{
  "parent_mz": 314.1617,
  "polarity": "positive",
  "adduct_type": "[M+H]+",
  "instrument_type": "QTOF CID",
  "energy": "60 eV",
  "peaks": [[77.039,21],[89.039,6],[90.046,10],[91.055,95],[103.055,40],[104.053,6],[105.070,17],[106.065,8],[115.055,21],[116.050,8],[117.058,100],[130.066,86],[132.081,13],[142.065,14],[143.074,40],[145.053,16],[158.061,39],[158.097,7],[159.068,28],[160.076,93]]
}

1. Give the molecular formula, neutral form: C16H19N5O2
2. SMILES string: c1cc(C)ccc1-n1cc(C(=O)N2CCN(C(C)=O)CC2)nn1
